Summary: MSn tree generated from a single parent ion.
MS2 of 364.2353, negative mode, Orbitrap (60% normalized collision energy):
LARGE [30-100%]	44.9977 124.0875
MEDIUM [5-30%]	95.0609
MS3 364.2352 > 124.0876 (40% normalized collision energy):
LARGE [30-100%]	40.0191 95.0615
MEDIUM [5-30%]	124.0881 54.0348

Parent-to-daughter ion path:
C18H30N5O3- -(C12H20N2O3)-> C6H10N3-
1. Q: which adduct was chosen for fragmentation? [M+HCOO]-
2. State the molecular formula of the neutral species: C17H29N5O
3. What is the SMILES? CCc1cc(CNC(=O)NC2CCN(C3CCCC3)CC2)[nH]n1
